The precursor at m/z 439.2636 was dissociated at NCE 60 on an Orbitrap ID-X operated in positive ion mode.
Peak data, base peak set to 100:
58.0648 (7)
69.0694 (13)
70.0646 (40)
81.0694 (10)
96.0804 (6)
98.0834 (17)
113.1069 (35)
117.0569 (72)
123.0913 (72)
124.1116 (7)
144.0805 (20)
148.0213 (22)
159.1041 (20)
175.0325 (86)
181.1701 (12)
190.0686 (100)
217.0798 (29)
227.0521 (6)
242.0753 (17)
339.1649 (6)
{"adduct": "[M+H]+", "precursor_ion": "C24H35N6S+", "fragments": "123.0913 C7H11N2+, 113.1069 C6H13N2+, 70.0646 C4H8N+", "formula": "C24H34N6S", "smiles": "CC(C)c1ccc(-c2cn3nc(N4CCC(CN5CCN(C)CC5)CC4)sc3n2)cc1"}
